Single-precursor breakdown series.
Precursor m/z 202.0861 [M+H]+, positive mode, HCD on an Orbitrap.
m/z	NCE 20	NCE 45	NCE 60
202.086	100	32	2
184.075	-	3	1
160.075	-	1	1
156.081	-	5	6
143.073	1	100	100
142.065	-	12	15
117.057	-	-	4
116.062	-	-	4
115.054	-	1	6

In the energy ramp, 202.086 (C12H12NO2+) starts as the base peak and 143.073 (C10H9N+) ends as it.
Question: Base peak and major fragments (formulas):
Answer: 143.073 C10H9N+, 142.065 C10H8N+
Question: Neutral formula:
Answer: C12H11NO2
Question: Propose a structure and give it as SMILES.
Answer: O=C(O)CCc1cnc2ccccc2c1
Question: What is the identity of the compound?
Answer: 3-(QUINOLIN-3-YL)PROPANOIC ACID
